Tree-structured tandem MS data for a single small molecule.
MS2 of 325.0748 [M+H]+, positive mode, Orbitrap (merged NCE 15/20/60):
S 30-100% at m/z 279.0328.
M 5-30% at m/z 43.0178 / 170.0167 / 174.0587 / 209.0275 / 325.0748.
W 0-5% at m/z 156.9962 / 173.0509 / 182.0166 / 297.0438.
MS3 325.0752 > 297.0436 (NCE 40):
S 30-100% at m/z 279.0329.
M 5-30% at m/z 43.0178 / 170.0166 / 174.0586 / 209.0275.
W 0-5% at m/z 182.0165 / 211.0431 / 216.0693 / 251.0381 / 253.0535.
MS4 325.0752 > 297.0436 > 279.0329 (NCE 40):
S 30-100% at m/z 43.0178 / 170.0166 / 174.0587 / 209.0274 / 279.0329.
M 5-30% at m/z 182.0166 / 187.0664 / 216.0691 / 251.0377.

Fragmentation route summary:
C15H15ClFN2O3+ -(C2H4)-> C13H11ClFN2O3+ -(H2O)-> C13H9ClFN2O2+
1. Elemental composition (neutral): C15H14ClFN2O3
2. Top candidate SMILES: CCOC(=O)c1nn(-c2ccc(F)cc2Cl)c(C)c1C(C)=O
